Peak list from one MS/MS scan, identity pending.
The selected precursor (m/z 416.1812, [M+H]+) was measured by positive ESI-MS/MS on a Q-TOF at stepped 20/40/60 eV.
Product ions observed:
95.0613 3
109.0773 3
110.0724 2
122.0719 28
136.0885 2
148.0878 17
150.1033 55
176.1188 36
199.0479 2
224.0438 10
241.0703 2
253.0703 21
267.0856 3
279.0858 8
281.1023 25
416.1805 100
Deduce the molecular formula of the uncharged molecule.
C20H20F3N7
Structure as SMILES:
c1cc(N2CCCN(c3cc(C(F)(F)F)nc(-c4ccccn4)n3)CC2)nnc1C
